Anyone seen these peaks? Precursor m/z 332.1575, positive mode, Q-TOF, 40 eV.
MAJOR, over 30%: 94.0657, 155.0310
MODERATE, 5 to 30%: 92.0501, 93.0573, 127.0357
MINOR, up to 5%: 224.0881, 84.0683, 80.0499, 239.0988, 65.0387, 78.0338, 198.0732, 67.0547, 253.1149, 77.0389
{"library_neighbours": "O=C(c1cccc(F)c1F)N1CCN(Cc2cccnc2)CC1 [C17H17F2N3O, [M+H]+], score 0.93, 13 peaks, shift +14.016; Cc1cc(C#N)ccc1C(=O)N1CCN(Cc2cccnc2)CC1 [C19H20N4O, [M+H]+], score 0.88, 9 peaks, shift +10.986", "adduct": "[M+H]+", "formula": "C18H19F2N3O", "groups": "amide, tertiary amine, benzene ring, pyridine, piperazine, aryl fluoride", "smiles": "Cc1cc(F)c(C(=O)N2CCN(Cc3cccnc3)CC2)cc1F"}
